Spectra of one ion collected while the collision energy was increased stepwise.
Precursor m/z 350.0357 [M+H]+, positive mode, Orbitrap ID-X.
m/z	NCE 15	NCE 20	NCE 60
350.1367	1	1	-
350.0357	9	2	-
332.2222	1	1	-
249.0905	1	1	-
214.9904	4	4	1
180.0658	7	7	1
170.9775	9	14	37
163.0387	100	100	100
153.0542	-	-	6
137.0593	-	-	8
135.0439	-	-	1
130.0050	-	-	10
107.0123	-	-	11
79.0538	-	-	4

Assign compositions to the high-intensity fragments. 170.9775 C6H4ClN2S+; 163.0387 C9H7O3+; 107.0123 C6H3O2+. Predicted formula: C15H12ClN3O3S. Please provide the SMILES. N(C(=O)c1ccc2c(c1)OCCO2)C(=S)Nc1ccc(Cl)cn1. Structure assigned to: N-[(5-chloropyridin-2-yl)carbamothioyl]-2,3-dihydro-1,4-benzodioxine-6-carboxamide.
